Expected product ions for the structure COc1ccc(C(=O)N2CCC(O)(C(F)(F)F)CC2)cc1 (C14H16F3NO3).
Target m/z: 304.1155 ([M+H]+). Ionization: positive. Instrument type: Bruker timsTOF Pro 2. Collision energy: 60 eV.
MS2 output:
+++, over 30%: 77.039, 92.026 [C6H4O+], 107.050 [C7H7O+], 135.044 [C8H7O2+] | ++, 5 to 30%: 79.055 [C6H7+], 95.030, 115.036 [C6H5F2+]
Ion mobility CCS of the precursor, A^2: 164.7
